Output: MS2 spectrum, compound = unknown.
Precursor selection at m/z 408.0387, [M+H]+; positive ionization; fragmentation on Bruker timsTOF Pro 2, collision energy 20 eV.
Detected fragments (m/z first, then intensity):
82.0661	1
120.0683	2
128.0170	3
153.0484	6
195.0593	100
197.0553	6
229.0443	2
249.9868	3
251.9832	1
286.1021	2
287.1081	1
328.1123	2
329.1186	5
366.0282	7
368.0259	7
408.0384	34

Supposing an [M+H]+ ion, M works out to 408.0387 - 1.0073 = 407.0314 Da.
Elemental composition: C17H18BrN3O2S, +2.7 ppm, RDBE 10.
Interpreting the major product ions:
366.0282 C15H17BrN3OS+, loss of ketene (C2H2O)
329.1186 C17H19N3O2S+, loss of a bromine radical (Br)
195.0593 C9H11N2OS+, loss of C8H8BrNO
153.0484 C7H9N2S+, loss of C10H10BrNO2
Possible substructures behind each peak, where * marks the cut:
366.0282 *N(c1nc(CN2CCOc3ccc(Br)cc32)cs1)C1CC1
329.1186 *c1ccc2c(c1)N(Cc1csc(N(C(C)=O)C3CC3)n1)CCO2
195.0593 *Cc1csc(N(C(C)=O)C2CC2)n1
153.0484 *Cc1csc(N(*)C2CC2)n1
Match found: C17H18BrN3O2S / CC(=O)N(c1nc(CN2CCOc3ccc(Br)cc32)cs1)C1CC1
